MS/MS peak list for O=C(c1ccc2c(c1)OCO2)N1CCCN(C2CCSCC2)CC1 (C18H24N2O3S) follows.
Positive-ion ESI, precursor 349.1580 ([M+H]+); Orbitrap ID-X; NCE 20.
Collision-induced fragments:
91.0542 2
149.0235 10
206.0813 7
349.1578 100
